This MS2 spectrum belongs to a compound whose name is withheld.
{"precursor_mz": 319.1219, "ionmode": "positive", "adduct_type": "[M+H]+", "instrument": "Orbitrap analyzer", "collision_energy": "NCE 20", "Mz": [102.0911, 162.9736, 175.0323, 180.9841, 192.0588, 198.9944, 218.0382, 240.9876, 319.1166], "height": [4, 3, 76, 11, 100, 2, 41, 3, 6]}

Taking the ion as [M+H]+, the neutral mass is 319.1219 - 1.0073 = 318.1146 Da.
Mass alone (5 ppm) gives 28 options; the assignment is C15H18N4O2S, error -1.3 ppm, RDBE 9.
Annotated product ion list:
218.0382 C10H8N3OS+, loss of C5H11NO
192.0588 C9H10N3S+, loss of C6H9NO2
175.0323 C9H7N2S+, loss of C6H12N2O2
102.0911 C5H12NO+, loss of C10H7N3OS
Substructures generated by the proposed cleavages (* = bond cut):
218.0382 *C(=O)NCc1nccnc1-c1cccs1
192.0588 *NCc1nccnc1-c1cccs1
175.0323 *Cc1nccnc1-c1cccs1
102.0911 *NC1CCOCC1
Structure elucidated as O=C(NCc1nccnc1-c1cccs1)NC1CCOCC1; its formula is C15H18N4O2S.
